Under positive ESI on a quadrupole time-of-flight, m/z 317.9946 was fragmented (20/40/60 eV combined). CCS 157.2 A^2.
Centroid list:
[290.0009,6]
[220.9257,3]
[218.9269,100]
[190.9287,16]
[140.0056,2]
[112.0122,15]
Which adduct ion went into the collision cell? [M+H-NH3]+. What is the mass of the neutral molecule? 334.0128. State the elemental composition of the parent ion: C12H11BrF2NO2+. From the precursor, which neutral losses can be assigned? CO (carbon monoxide) to 290.0009. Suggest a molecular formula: C12H13BrF2N2O2. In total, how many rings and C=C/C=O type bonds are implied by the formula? 6. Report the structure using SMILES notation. CC(C)(CNC(=O)c1cc(F)c(F)cc1Br)C(N)=O. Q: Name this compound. 3-[(2-bromo-4,5-difluorophenyl)formamido]-2,2-dimethylpropanamide.
